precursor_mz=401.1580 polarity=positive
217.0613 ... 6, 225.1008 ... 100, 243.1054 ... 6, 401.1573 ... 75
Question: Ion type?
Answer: [M+Na]+
Question: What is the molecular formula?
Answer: C21H22N4O3
Question: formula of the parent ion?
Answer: C21H22N4NaO3+
Question: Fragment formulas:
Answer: 225.1008 C12H14N2NaO+
Question: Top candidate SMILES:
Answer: COc1ccc(-c2nc(CNc3cc(C(=O)NC4CC4)ccc3C)no2)cc1
Question: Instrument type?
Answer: Bruker timsTOF Pro 2
Question: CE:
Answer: stepped 20/40/60 eV
Question: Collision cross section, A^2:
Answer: 205.8
